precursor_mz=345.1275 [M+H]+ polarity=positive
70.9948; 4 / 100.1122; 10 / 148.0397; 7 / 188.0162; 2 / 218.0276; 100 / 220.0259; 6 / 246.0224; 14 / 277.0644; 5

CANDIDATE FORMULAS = C26H16O (+0.3 ppm), C18H17F5O (+0.8 ppm), C18H20N2O3S (+2.2 ppm), C15H27ClF2S2 (-2.5 ppm), C16H17FN6S (-5.0 ppm); 81 CHNOPSFCl formulas within 10 ppm
FORMULA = C18H20N2O3S
FRAGMENTS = 246.0224 C12H8NO3S+, 218.0276 C11H8NO2S+, 100.1122 C6H14N+
SMILES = CN(C(=O)Cc1csc(-c2ccc3c(c2)OCO3)n1)C1CCCC1
NAME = 2-[2-(1,3-dioxaindan-5-yl)-1,3-thiazol-4-yl]-N-cyclopentyl-N-methylacetamide
INSTRUMENT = Bruker timsTOF Pro 2
COLLISION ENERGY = 40 eV
CCS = 185.2
